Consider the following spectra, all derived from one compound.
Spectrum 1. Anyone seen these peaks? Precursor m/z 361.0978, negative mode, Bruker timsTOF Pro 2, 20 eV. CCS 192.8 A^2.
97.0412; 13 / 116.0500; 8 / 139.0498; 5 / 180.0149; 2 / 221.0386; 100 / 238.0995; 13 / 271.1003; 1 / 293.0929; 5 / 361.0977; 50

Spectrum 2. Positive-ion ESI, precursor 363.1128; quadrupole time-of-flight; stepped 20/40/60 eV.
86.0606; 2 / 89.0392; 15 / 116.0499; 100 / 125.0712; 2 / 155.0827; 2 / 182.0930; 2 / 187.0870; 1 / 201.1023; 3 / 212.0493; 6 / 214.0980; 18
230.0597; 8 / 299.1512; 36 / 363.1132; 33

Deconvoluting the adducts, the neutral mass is 362.1051 from 361.0978 as [M-H]-, 362.1055 from 363.1128 as [M+H]+.
What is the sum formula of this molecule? C16H18N4O4S. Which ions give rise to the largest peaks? from the [M-H]- precursor, 221.0386 C10H9N2O2S-; 139.0498 C6H7N2O2-; 116.0500 C8H6N-; 97.0412 C4H5N2O-. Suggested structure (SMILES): O=S(=O)(Cc1cccc(C#N)c1)N1CCOC(c2nnc(CC)o2)C1.
